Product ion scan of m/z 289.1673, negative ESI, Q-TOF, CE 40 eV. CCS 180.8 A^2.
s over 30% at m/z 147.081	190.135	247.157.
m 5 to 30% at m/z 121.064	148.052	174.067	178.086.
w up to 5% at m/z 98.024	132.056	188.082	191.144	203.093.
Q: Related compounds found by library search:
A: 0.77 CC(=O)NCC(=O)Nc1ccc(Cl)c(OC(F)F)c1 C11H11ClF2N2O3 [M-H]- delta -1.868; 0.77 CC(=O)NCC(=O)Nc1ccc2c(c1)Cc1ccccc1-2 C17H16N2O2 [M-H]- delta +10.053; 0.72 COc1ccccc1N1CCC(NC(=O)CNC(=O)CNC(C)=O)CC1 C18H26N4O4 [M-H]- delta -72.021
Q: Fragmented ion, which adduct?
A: [M-H]-
Q: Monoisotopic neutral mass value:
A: 290.1743
Q: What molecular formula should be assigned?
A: C15H22N4O2
Q: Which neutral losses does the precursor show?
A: C2H2O (ketene) to 247.157
Q: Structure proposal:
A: CC(=O)NCC(=O)Nc1cnc(N2CCCCC2)c(C)c1
Q: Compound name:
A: 2-acetamido-N-[5-methyl-6-(piperidin-1-yl)pyridin-3-yl]acetamide
